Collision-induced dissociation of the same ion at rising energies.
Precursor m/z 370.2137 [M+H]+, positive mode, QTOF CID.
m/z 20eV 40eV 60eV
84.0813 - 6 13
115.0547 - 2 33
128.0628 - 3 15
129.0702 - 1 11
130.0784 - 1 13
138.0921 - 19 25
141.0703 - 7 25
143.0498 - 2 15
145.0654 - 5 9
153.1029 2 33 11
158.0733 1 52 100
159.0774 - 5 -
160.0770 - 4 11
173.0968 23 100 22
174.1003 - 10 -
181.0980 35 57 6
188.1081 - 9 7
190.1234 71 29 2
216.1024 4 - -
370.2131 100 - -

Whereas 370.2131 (C21H28N3O3+) is the most intense fragment under gentle conditions, 158.0733 (C9H8N3+) prevails under harsh ones.
Q: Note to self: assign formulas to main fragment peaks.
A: 190.1234 C12H16NO+; 181.0980 C9H13N2O2+; 173.0968 C12H13O+; 160.0770 C10H10NO+; 158.0733 C9H8N3+; 153.1029 C8H13N2O+; 143.0498 C10H7O+; 141.0703 C11H9+
Q: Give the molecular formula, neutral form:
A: C21H27N3O3
Q: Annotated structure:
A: COc1ccc2c(c1)C1(CC1)CN(C(=O)NC1CC3CCCCN3C1=O)C2
